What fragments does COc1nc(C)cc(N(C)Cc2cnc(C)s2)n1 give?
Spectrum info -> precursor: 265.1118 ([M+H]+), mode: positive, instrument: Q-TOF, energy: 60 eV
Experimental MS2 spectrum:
strong (>30%): 70.9965 112.0226 [C5H6NS+]
medium (5-30%): 80.0506 81.0464 82.0299 97.0768 [C5H9N2+] 122.0721 [C6H8N3+] 123.0561 [C6H7N2O+] 154.0986 [C7H12N3O+]
weak (<5%): 138.0673 [C6H8N3O+]
